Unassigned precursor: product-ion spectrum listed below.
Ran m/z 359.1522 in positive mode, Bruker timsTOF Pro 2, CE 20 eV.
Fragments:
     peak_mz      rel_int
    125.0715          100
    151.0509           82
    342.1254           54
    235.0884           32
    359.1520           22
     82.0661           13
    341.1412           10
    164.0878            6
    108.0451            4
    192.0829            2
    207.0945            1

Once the [M+H]+ adduct is accounted for, M = 359.1522 - 1.0073 = 358.1449 Da.
Of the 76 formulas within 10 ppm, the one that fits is C18H19FN4O3 (+2.2 ppm, RDBE 11).
My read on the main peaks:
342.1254 C18H17FN3O3+, loss of ammonia (H3N)
341.1412 C18H18FN4O2+, loss of water (H2O)
235.0884 C12H12FN2O2+, loss of C6H8N2O
125.0715 C6H9N2O+, loss of C12H11FN2O2
82.0661 C5H8N+, loss of C13H12FN3O3
Formula C18H19FN4O3 - structure Cn1cc(C(N)=O)cc1C(=O)NC1CCCN(c2ccccc2F)C1=O.
